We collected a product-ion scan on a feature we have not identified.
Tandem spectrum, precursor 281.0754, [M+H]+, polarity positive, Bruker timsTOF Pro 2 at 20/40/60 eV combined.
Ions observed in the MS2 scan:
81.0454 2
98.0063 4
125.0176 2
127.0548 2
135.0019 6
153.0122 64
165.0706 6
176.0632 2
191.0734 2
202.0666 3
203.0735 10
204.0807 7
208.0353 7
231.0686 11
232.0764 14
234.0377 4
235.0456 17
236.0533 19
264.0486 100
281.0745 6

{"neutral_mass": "280.0670", "precursor_ion": "C16H13N2OS+", "fragments": "264.0486 C16H10NOS+; 236.0533 C15H10NS+; 235.0456 C15H9NS+; 153.0122 C6H5N2OS+; 135.0019 C6H3N2S+", "neutral_losses": "H3N (ammonia) to 264.0486, CH3NO (formamide (or NH3 + CO)) to 236.0533", "formula": "C16H12N2OS", "rdbe": "12", "groups": "amide, benzene ring, pyridine", "smiles": "NC(=O)c1cccnc1Sc1ccc2ccccc2c1"}
